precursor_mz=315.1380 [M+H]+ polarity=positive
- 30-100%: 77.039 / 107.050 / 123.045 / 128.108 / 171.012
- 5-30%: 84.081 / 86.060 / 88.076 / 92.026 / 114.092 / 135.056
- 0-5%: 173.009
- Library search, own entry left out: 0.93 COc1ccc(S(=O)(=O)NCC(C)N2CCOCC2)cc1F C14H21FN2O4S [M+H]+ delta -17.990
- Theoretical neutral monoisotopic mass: 314.1300
- Which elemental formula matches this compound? C14H22N2O4S
- Which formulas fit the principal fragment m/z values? 171.012 C7H7O3S+, 128.108 C7H14NO+, 114.092 C6H12NO+, 107.050 C7H7O+, 92.026 C6H4O+, 88.076 C4H10NO+, 84.081 C5H10N+, 77.039 C6H5+
- Putative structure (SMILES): COc1ccc(S(=O)(=O)NCC(C)N2CCOCC2)cc1
- Which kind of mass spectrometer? Bruker timsTOF Pro 2
- Collision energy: 40 eV
- Collision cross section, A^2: 169.7
